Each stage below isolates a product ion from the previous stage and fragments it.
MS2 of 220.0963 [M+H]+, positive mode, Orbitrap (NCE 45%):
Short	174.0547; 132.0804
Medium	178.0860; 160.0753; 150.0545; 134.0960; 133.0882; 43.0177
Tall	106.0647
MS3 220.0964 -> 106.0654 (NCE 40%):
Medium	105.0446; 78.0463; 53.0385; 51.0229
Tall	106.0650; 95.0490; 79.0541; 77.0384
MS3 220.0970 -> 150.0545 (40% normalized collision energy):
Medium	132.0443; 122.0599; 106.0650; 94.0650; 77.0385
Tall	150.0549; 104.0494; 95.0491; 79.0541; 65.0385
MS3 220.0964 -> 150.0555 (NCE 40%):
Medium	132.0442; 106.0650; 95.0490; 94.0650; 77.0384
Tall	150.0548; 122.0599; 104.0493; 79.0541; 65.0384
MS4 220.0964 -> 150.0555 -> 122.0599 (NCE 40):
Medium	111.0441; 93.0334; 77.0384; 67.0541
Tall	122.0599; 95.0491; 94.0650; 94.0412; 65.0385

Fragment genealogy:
C12H14NO3+ -(C5H6O3)-> C7H8N+
C12H14NO3+ -(C4H6O)-> C8H8NO2+ -(CO)-> C7H8NO+
Q: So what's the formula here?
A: C12H13NO3
Q: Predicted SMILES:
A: CC(=O)N1CCCc2cc(C(=O)O)ccc21
